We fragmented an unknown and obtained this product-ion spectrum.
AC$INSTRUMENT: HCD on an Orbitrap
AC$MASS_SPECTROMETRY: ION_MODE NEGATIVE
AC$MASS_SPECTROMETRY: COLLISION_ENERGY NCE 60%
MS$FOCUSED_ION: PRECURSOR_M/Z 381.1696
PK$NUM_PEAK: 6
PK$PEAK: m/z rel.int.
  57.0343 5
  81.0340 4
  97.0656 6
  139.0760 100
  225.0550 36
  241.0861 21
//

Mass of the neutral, [M-H]- basis: 381.1696 + 1.0073 = 382.1769 Da
Accurate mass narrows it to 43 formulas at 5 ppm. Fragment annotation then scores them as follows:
C13H24F2N6O5 -2.0 ppm, 100%
C21H28F2O2S -2.4 ppm, 100%
C23H26O5 -3.0 ppm, 100%
C19H22N6O3 +4.0 ppm, 100%
Candidate C23H26O5 preferred (-3.0 ppm, RDBE 11); candidates such as C19H22N6O3 achieve the same coverage only with more heteroatom kinds.
Fragments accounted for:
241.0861 C15H13O3-, loss of C8H12O2
225.0550 C14H9O3-, loss of C9H16O2
139.0760 C8H11O2-, loss of C15H14O3
97.0656 C6H9O-, loss of C17H16O4
81.0340 C5H5O-, loss of C18H20O4
57.0343 C3H5O-, loss of C20H20O4
Compound: CC1(C)CC(=O)C2=C(C1)OC1=C(C(=O)CC(C)(C)C1)C2c1ccc(O)cc1O; Formula: C23H26O5
A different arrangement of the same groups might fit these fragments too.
